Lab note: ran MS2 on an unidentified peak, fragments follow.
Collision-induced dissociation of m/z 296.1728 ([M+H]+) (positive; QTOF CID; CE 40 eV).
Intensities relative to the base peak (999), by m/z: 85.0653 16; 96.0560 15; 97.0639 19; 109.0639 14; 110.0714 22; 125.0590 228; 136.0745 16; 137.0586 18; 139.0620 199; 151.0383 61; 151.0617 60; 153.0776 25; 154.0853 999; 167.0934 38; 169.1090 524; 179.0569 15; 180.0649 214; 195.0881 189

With [M+H]+ as the ion type, we get M = 296.1728 - 1.0073 = 295.1655.
14 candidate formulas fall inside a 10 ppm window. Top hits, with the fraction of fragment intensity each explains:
C13H21N5O3 +3.7 ppm, 100%
C11H18FN9 -4.7 ppm, 82%
C13H21F4N3 -5.5 ppm, 81%
C8H22ClN9O +6.6 ppm, 66%
C8H19F2N9O -8.6 ppm, 70%
The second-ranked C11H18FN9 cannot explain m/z 195.0881, whereas C13H21N5O3 assigns it as C8H11N4O2+.
Taking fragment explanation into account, C13H21N5O3 ranks highest (+3.7 ppm; RDBE 6).
Taking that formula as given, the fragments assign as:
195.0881 C8H11N4O2+, loss of C5H11NO
169.1090 C7H13N4O+, loss of C6H9NO2
167.0934 C7H11N4O+, loss of C6H11NO2
151.0617 C6H7N4O+, loss of C7H15NO2
139.0620 C5H7N4O+, loss of C8H15NO2
Candidate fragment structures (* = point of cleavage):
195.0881 *C(=O)Nc1c(OC)ncnc1N(C)C
169.1090 *Nc1c(OC)ncnc1N(C)C
167.0934 *Nc1c(OC)ncnc1N(C)C
So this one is 1-[4-(dimethylamino)-6-methoxypyrimidin-5-yl]-3-(3-methyloxolan-3-yl)urea, C13H21N5O3, with SMILES c1(OC)ncnc(N(C)C)c1NC(=O)NC1(C)CCOC1.
